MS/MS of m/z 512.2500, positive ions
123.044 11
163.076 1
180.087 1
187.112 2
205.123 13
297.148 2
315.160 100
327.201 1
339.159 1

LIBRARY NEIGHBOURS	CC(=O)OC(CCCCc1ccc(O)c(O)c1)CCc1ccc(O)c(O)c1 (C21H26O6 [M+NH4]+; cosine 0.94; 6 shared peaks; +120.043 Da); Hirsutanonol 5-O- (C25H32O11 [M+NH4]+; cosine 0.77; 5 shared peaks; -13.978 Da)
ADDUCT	[M+NH4]+
NEUTRAL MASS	494.2152
FORMULA	C25H34O10
CLASS	Linear diarylheptanoids
NP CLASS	Shikimates and Phenylpropanoids / Diarylheptanoids
NAME	Rubranoside A
SMILES	OCC1OC(OC(CCCCc2ccc(O)c(O)c2)CCc2ccc(O)c(O)c2)C(O)C(O)C1O
REPORTED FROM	Alnus hirsuta, Alnus firma, among others
INSTRUMENT	Orbitrap ID-X
COLLISION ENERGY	NCE 20
